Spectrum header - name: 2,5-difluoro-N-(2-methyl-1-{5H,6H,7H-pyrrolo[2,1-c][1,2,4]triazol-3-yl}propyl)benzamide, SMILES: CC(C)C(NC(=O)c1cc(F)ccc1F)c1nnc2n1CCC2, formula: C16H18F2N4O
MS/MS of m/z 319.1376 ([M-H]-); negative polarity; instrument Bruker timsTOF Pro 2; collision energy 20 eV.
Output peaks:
93.018 49
108.057 335 C5H6N3-
113.020 861 C6H3F2-
162.105 44
205.106 194
205.113 230
273.087 156
319.138 999 C16H17F2N4O-
Collision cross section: 174.7
